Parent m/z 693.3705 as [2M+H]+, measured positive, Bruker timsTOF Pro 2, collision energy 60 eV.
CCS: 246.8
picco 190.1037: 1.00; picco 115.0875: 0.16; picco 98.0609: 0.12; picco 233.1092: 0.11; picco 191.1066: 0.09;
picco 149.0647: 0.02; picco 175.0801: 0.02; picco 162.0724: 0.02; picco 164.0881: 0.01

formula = C18H23FN4O2
smiles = CC(Cc1cn(C)c2ccc(F)cc12)NC(=O)NC1CC(=O)N(C)C1
name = 3-[1-(5-fluoro-1-methyl-1H-indol-3-yl)propan-2-yl]-1-[(3S)-1-methyl-5-oxopyrrolidin-3-yl]urea
